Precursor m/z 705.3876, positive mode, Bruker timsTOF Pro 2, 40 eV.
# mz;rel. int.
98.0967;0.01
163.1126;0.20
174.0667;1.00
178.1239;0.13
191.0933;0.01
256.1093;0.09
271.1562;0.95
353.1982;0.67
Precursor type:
[2M+H]+
Write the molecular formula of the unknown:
C20H24N4O2
Main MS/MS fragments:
353.1982 C20H25N4O2+, 271.1562 C15H19N4O+, 174.0667 C9H8N3O+
Write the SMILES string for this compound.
Cc1ccc(C2CC(C)CCN2C(=O)c2cnc3c(c2)c(C)nn3C)o1
State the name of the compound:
1-{1,3-dimethyl-1H-pyrazolo[3,4-b]pyridine-5-carbonyl}-4-methyl-2-(5-methylfuran-2-yl)piperidine
